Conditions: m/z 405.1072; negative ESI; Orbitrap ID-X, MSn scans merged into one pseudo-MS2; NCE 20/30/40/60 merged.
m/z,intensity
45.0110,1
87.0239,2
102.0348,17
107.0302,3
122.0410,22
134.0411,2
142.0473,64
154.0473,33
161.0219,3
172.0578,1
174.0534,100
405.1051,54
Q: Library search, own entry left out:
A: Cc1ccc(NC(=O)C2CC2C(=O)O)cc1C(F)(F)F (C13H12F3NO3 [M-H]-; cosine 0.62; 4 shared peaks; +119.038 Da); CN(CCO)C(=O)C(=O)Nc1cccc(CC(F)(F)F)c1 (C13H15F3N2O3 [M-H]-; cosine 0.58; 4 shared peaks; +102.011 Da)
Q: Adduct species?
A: [M-H]-
Q: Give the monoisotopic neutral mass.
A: 406.1140
Q: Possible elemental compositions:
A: C11H19F4N6O4P (+0.8 ppm), C13H23ClF3N4O3P (-0.9 ppm), C20H17F3N2O4 (+1.1 ppm), C17H18F4N2O5 (-1.7 ppm), C13H23ClN8OS2 (+4.9 ppm); 99 CHNOPSFCl formulas within 5 ppm
Q: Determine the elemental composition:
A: C20H17F3N2O4
Q: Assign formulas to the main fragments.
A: 174.0534 C8H7F3N-, 154.0473 C8H6F2N-, 142.0473 C7H6F2N-, 102.0348 C7H4N-
Q: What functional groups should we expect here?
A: amide, methoxy, benzene ring, pyridine, trifluoromethyl
Q: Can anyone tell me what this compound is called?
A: Tasquinimod
Q: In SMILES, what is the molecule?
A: COc1cccc2c1c(O)c(C(=O)N(C)c1ccc(C(F)(F)F)cc1)c(=O)n2C
